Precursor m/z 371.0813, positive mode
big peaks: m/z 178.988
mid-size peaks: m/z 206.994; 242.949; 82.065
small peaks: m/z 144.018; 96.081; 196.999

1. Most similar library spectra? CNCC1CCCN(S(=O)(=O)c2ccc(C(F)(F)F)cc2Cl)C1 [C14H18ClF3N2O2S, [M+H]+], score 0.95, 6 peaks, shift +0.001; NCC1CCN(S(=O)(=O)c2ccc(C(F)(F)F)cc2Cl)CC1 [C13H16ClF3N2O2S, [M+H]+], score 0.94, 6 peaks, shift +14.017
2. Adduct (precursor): [M+H]+
3. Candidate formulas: C14H18ClF3N2O2S (+2.9 ppm), C9H19Cl2F3N6S (+5.2 ppm), C13H10N10O2S (+8.5 ppm), C10H21ClF2N2O6S (-9.9 ppm); 161 CHNOPSFCl formulas within 10 ppm
4. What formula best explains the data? C14H18ClF3N2O2S
5. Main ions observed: 242.949 C7H3ClF3O2S+; 178.988 C7H3ClF3+; 82.065 C5H8N+
6. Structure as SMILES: CNCC1CCCN(S(=O)(=O)c2ccc(Cl)c(C(F)(F)F)c2)C1
7. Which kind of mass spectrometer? Bruker timsTOF Pro 2
8. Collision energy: 60 eV
9. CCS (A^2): 180.5
